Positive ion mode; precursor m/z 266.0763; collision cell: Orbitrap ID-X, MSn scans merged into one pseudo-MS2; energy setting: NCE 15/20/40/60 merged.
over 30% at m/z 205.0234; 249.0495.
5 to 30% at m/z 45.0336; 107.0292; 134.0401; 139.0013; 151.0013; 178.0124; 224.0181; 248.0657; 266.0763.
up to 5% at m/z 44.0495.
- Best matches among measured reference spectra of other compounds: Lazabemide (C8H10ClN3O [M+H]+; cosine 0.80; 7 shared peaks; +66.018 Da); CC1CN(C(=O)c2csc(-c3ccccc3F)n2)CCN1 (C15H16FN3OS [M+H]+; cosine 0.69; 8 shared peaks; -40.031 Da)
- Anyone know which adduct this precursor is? [M+H]+
- What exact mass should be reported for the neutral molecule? 265.0685
- Assigned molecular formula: C12H12FN3OS
- What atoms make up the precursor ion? C12H13FN3OS+
- Fragment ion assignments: 249.0495 C12H10FN2OS+; 248.0657 C12H11FN3S+; 205.0234 C10H6FN2S+; 178.0124 C9H5FNS+; 44.0495 C2H6N+
- Which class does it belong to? Organoheterocyclic compounds > Azoles > Thiazoles
- Structure, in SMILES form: NCCNC(=O)c1ncsc1-c1cccc(F)c1
